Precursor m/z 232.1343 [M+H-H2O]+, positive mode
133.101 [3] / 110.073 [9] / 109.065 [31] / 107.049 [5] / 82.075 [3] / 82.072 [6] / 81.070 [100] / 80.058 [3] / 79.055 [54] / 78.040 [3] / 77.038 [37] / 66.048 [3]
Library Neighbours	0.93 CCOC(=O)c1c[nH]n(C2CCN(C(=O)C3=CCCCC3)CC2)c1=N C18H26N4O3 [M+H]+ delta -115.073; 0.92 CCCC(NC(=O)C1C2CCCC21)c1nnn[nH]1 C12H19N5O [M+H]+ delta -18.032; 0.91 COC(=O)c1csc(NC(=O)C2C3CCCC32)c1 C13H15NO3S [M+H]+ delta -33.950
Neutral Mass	249.1365
Formula	C14H19NO3
Smiles	C1(C2CC2NC(=O)C23CCCC2C3)CC1C(=O)O
Instrument	Bruker timsTOF Pro 2
Collision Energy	40 eV
Ccs	156.9
